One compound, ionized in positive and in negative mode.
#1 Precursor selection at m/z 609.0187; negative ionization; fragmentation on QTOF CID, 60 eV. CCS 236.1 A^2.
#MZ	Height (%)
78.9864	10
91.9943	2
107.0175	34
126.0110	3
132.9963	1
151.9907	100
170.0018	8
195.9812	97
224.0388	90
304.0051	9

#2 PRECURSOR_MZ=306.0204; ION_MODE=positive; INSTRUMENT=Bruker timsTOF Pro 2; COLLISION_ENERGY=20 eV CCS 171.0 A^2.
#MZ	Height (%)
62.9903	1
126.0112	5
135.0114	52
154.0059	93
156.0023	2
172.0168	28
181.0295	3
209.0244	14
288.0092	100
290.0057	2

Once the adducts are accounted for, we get 305.0130 from 609.0187 as [2M-H]-, 305.0131 from 306.0204 as [M+H]+.
FORMULA	C11H12ClNO5S
FRAGMENTS	from the [2M-H]- precursor, 224.0388 C10H10NO3S-, 195.9812 C8H3ClNO3-, 151.9907 C7H3ClNO-, 107.0175 C3H7O2S-, 78.9864 CH3O2S-
SMILES	CC(C(=O)Nc1cc(Cl)cc(C(=O)O)c1)S(C)(=O)=O
